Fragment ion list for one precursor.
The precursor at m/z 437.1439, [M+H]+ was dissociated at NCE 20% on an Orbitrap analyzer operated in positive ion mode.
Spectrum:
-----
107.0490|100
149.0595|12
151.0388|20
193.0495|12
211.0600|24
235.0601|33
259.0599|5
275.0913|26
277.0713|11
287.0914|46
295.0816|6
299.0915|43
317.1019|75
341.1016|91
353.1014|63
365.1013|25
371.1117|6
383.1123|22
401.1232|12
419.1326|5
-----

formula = C21H24O10
smiles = O=C(CCc1ccc(O)cc1)c1c(O)cc(O)c(C2OC(CO)C(O)C(O)C2O)c1O
name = Nothofagin
